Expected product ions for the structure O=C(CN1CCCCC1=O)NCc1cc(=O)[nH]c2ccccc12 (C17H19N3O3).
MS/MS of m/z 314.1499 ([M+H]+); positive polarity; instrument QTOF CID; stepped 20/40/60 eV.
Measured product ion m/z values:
• 84.082 56 "C5H10N+"
• 112.076 81 "C6H10NO+"
• 140.071 100 "C7H10NO2+"
• 314.151 8 "C17H20N3O3+"
CCS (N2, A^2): 168.1
